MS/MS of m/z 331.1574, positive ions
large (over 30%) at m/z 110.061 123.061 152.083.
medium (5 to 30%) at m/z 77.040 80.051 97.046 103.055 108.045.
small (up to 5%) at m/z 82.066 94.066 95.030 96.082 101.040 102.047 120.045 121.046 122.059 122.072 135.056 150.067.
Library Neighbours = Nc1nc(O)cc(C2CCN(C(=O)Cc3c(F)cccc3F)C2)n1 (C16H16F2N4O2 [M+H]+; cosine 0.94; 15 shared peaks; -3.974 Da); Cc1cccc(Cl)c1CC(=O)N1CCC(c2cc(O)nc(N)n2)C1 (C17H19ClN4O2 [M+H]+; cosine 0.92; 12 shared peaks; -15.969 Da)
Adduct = [M+H]+
Candidate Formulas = C16H24ClFN2O2 (-2.8 ppm), C17H19FN4O2 (+2.8 ppm), C10H27N4O4PS (+3.2 ppm); 50 CHNOPSFCl formulas within 10 ppm
Formula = C17H19FN4O2
Groups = amide, benzene ring, pyrrolidine, pyrimidine, aryl fluoride
Smiles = c1(F)ccc(C)cc1CC(=O)N1CCC(c2cc(O)nc(N)n2)C1
Instrument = Bruker timsTOF Pro 2
Collision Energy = 60 eV
Ccs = 171.3
